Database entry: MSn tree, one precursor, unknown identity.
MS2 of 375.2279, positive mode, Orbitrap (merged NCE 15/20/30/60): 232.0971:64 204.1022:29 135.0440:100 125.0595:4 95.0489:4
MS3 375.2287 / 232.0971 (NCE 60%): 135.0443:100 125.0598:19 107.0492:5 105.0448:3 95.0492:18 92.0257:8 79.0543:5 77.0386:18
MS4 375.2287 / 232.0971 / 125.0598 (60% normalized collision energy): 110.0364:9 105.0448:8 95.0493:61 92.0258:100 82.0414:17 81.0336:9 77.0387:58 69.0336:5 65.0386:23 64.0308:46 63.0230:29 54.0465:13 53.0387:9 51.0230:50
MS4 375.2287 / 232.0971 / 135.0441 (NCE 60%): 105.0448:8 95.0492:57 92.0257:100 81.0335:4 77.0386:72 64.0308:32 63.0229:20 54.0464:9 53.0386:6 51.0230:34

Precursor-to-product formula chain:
C21H31N2O4+, minus C8H17NO gives C13H14NO3+, minus C6H5NO gives C7H9O2+
C21H31N2O4+, minus C8H17NO gives C13H14NO3+, minus C5H7NO gives C8H7O2+
1. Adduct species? [M+H]+
2. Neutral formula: C21H30N2O4
3. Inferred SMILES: COc1ccc(C(=O)N2CCCC2C(=O)NCC2CCOC2C(C)C)cc1
